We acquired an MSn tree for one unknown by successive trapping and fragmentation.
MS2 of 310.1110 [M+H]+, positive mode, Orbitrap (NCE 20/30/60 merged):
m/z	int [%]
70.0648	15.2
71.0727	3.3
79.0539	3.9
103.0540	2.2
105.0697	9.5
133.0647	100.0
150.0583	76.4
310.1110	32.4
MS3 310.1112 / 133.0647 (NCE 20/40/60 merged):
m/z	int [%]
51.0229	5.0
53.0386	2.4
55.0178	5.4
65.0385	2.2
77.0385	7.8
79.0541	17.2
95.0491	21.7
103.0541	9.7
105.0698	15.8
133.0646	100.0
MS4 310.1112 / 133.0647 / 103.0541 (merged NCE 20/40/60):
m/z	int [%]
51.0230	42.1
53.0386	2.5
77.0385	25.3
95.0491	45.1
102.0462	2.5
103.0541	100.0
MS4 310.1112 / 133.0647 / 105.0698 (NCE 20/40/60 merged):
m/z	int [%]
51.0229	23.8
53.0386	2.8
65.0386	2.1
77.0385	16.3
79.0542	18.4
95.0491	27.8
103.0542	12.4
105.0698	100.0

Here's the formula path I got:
C15H20NO4S+, minus C6H11NO3S gives C9H9O+, minus CH2O gives C8H7+
C15H20NO4S+, minus C6H11NO3S gives C9H9O+, minus CO gives C8H9+
formula: C15H19NO4S
smiles: CS(=O)(=O)C1CCN(C(=O)Cc2ccc3c(c2)CCO3)C1
